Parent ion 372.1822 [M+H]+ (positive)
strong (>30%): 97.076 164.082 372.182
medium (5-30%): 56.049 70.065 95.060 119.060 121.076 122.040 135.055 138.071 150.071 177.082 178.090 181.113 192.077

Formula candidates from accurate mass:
C19H30FNOS2 (-1.0 ppm), C19H22FN5O2 (-2.2 ppm), C13H30ClN5O3S (-2.3 ppm), C18H29NO5S (-4.6 ppm), C13H28Cl2FN7 (-4.9 ppm); 30 CHNOPSFCl formulas within 5 ppm
Proposed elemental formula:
C19H22FN5O2
What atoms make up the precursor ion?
C19H23FN5O2+
SMILES:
O=C1NCCCc2nn(CC(=O)N3CCN(c4ccccc4F)CC3)cc21
Name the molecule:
2-{2-[4-(2-fluorophenyl)piperazin-1-yl]-2-oxoethyl}-2H,4H,5H,6H,7H,8H-pyrazolo[4,3-c]azepin-4-one
Instrument:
Orbitrap ID-X, MSn scans merged into one pseudo-MS2
Which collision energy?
merged NCE 15/20/40/60
